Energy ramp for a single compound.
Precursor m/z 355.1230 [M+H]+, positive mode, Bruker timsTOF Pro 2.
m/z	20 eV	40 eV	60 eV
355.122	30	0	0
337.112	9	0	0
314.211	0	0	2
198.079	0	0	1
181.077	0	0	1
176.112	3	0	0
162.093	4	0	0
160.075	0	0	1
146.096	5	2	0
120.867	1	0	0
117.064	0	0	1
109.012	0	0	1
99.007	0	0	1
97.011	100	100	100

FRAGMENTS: 97.011 C5H5S+
FORMULA: C18H18N4O2S
SMILES: O=C(c1cn(Cc2cccs2)nn1)N1CCc2ccccc2C1CO
